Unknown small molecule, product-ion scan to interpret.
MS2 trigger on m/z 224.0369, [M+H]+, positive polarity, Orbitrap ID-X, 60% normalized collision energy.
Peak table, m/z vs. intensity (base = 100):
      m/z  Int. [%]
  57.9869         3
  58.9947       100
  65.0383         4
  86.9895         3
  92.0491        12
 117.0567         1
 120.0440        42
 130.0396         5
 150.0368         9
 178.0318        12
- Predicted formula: C10H9NO3S
- What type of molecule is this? Carboxylic acids and derivatives
- SMILES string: O=C(O)C1CSC(c2ccccc2O)=N1
- Give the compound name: Dihydroaeruginoic acid
